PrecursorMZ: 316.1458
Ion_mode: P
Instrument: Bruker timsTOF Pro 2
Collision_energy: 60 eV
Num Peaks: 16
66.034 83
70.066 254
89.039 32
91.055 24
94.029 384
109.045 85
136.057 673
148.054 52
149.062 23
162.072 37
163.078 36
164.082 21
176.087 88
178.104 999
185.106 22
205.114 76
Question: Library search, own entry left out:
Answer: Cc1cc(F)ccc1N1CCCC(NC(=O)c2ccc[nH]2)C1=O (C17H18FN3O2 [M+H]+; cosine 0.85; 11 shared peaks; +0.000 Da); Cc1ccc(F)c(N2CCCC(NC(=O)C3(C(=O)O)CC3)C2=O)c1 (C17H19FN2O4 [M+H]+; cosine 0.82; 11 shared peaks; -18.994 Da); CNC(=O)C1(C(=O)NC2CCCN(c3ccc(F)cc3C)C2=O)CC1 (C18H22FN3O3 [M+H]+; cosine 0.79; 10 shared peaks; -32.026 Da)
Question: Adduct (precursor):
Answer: [M+H]+
Question: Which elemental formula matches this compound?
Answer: C17H18FN3O2
Question: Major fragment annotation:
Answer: 178.104 C11H13FN+, 176.087 C11H11FN+, 136.057 C8H7FN+, 94.029 C5H4NO+, 70.066 C4H8N+
Question: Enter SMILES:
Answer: Cc1ccc(F)c(N2CCCC(NC(=O)c3ccc[nH]3)C2=O)c1
